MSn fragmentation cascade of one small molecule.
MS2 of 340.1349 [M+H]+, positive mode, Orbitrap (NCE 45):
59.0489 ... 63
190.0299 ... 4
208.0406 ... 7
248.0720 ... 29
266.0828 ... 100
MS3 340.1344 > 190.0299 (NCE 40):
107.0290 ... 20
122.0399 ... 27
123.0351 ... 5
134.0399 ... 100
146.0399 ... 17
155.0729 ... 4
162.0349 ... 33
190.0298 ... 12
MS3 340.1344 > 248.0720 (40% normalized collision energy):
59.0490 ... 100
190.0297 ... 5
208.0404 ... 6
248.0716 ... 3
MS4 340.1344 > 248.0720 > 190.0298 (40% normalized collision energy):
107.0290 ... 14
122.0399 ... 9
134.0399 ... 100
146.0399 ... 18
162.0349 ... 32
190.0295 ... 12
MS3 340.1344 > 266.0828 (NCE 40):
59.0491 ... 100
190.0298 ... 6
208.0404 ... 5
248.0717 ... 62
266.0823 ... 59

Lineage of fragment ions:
C20H19FNO3+ -(C10H14O)-> C10H5FNO2+
C20H19FNO3+ -(C7H8)-> C13H11FNO3+ -(C3H6O)-> C10H5FNO2+
Empirical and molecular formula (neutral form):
C20H18FNO3
Top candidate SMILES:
COCCn1cc(C(=O)c2ccc(C)cc2)c(=O)c2cc(F)ccc21
